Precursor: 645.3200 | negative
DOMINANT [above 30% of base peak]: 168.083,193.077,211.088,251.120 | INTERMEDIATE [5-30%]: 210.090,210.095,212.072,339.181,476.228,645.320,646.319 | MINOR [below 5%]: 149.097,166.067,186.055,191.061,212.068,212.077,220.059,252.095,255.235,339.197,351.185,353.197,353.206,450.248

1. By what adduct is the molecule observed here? [2M-H]-
2. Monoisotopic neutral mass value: 323.1634
3. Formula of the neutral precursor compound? C19H21N3O2
4. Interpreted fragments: 251.120 C16H15N2O-, 212.072 C13H10NO2-, 211.088 C13H11N2O-, 193.077 C13H9N2-, 168.083 C12H10N-
5. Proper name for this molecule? N-{5-oxa-2-azaspiro[3.4]octan-7-yl}-2-(phenylamino)benzamide
6. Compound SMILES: O=C(NC1COC2(CNC2)C1)c1ccccc1Nc1ccccc1
7. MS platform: Bruker timsTOF Pro 2
8. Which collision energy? 60 eV
9. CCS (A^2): 245.7
